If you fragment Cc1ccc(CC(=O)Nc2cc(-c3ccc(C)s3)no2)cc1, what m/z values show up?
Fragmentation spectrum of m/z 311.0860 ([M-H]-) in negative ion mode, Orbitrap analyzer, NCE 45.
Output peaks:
41.9983;19 = CNO- / 130.0663;100 = C9H8N- / 131.0504;3 = C9H7O- / 179.0287;8 = C8H7N2OS- / 188.0721;7
